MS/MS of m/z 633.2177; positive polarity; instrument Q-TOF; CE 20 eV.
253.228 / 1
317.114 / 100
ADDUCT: [2M+H]+
FORMULA: C16H16N2O5
